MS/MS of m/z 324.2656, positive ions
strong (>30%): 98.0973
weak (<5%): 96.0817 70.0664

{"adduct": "[M+H]+", "formula": "C18H33N3O2", "precursor_ion": "C18H34N3O2+", "fragments": "98.0973 C6H12N+; 70.0664 C4H8N+", "smiles": "C1CN(C2CCCN(C)C2)CCN1C(=O)CC1(O)CCCCC1", "instrument": "Bruker timsTOF Pro 2", "collision_energy": "40 eV", "ccs": "173.7"}
